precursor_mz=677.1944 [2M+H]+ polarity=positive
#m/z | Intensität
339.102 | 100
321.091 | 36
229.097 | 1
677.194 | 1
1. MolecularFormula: C15H18N2O5S
2. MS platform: Bruker timsTOF Pro 2
3. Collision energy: 20 eV
4. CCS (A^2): 234.1
